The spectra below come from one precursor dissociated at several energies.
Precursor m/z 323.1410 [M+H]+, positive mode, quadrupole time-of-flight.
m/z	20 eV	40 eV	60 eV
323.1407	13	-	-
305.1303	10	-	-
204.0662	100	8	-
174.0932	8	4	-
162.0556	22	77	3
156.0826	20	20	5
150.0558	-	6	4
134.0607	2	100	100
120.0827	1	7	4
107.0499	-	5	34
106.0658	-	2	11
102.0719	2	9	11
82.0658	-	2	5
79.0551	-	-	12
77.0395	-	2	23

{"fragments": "156.0826 C8H11FNO+, 134.0607 C5H9FNO2+, 106.0658 C4H9FNO+, 102.0719 C5H9FN+", "formula": "C16H19FN2O4", "smiles": "O=C1COc2ccccc2N1CCC(=O)N1CC(F)CC1CO"}
